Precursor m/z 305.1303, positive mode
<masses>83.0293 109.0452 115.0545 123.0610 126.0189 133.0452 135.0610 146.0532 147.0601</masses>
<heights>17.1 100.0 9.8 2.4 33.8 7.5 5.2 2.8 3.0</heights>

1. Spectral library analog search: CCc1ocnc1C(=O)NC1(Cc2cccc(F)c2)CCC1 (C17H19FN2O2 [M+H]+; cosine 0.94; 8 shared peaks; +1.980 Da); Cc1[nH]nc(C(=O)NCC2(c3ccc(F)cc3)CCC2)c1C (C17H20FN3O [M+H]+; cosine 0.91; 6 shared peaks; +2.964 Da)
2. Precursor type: [M+H]+
3. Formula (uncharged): C16H17FN2O3
4. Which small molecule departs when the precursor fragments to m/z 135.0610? C7H10N2O3
5. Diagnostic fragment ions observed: 109.0452 = fluorobenzyl
6. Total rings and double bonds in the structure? 9
7. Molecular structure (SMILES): O=C(c1cc(CO)on1)N1CCCC1Cc1ccc(F)cc1
8. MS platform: Bruker timsTOF Pro 2
9. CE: 60 eV
10. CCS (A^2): 167.9
